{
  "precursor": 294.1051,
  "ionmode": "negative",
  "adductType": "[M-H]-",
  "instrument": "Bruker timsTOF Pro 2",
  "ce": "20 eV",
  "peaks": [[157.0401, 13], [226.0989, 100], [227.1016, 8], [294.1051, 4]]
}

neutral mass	295.1132
formula	C14H15F2N3O2
fragments	226.0989 C13H12N3O-, 157.0401 C9H5N2O-
smiles	O=C(Cc1n[nH]c2ccccc12)N1CCC(OC(F)F)C1
